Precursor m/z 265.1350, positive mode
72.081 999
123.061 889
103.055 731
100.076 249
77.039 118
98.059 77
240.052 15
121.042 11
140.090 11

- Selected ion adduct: [M+H-NH3]+
- What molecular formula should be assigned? C14H20FN3O2
- Formula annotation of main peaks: 123.061 C8H8F+; 103.055 C8H7+; 100.076 C5H10NO+; 77.039 C6H5+; 72.081 C4H10N+
- Going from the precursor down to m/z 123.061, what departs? C6H10N2O2
- Fingerprint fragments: 77.039 = phenyl
- Connectivity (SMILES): CC(C)(CNC(=O)NCCc1cccc(F)c1)C(N)=O
- Instrument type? Bruker timsTOF Pro 2
- Collision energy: 40 eV
- Collision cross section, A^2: 155.1
